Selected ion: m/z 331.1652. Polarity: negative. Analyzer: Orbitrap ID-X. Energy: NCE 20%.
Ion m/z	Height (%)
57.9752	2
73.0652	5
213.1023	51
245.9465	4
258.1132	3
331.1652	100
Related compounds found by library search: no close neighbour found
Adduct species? [M-H]-
Possible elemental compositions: C16H26F2N2OS (-2.8 ppm), C18H24N2O4 (-3.4 ppm), C9H26FN6O4P (-3.7 ppm), C18H30ClFS (-4.8 ppm); 18 CHNOPSFCl formulas within 5 ppm
Empirical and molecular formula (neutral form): C18H24N2O4
In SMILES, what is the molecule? CC(C)(C)OC(=O)N1CC2CC1C(C(=O)O)N2Cc1ccccc1
